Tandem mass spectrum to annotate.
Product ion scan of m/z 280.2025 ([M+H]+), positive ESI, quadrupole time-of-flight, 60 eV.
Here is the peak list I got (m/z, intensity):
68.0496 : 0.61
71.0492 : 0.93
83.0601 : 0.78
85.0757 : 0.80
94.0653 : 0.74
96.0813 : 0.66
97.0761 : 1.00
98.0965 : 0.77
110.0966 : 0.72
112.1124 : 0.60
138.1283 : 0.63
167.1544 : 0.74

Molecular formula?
C15H25N3O2
Can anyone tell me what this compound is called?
4-methyl-1-{3-[5-(oxolan-2-yl)-1,2,4-oxadiazol-3-yl]propyl}piperidine
Structure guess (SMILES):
CC1CCN(CCCc2noc(C3CCCO3)n2)CC1
